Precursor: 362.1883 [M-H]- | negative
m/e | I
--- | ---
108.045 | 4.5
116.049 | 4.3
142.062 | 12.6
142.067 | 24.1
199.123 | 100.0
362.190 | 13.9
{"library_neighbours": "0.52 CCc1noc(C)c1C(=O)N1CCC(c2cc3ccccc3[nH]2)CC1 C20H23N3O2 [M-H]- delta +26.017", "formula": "C22H25N3O2", "precursor_ion": "C22H24N3O2-", "fragments": "199.123 C13H15N2-; 142.067 C10H8N-; 108.045 C6H6NO-", "rdbe": "12", "groups": "amide, benzene ring, pyridine, indole, piperidine", "smiles": "CCOc1nc(C)ccc1C(=O)N1CCC(c2c[nH]c3ccccc23)CC1", "instrument": "Bruker timsTOF Pro 2", "collision_energy": "40 eV", "ccs": "199.7"}
